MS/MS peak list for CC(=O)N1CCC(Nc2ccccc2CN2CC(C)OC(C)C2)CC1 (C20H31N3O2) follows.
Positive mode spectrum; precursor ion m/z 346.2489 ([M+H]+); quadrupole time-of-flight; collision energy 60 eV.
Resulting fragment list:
MEDIUM [5 to 30%]: 91.0551, 106.0660, 117.0580, 118.0655, 143.0730
LARGE [over 30%]: 130.0658, 131.0737, 144.0815, 146.0973, 156.0814, 157.0893, 172.1127
Collision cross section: 180.1
